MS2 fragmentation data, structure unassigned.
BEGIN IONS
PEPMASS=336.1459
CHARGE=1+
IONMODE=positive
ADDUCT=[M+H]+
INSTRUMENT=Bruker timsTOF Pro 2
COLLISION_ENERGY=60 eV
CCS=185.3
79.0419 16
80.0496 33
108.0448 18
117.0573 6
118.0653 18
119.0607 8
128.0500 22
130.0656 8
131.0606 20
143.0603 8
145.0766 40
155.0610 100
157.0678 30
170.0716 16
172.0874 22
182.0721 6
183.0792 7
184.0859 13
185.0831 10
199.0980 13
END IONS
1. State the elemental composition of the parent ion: C18H18N5O2+
2. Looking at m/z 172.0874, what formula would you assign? C10H10N3+
3. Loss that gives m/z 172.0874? C8H8N2O2
4. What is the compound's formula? C18H17N5O2
5. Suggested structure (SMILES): O=C(c1cnc(C2CC2)o1)N1CCc2nc[nH]c2C1c1cccnc1
6. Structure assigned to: 3-[5-(2-cyclopropyl-1,3-oxazole-5-carbonyl)-3H,4H,5H,6H,7H-imidazo[4,5-c]pyridin-4-yl]pyridine
